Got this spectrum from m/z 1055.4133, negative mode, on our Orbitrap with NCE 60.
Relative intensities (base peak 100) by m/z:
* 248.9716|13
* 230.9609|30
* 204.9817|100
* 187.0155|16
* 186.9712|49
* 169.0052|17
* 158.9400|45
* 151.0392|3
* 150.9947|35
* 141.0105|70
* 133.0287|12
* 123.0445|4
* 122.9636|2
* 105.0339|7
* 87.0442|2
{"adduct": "[M-H]-", "formula": "C52H74Cl2O18", "groups": "ester, lactone, phenol, alcohol, methoxy, benzene ring, aryl chloride", "smiles": "CCc1c(Cl)c(O)c(Cl)c(O)c1C(=O)OC1C(C)OC(OCC2=CC=CCC(O)C(C)=CC(CC)C(OC3OC(C)(C)C(OC(=O)C(C)C)C(O)C3O)C(C)=CC(C)=CCC(C(C)O)OC2=O)C(OC)C1O", "name": "Fidaxomicin"}
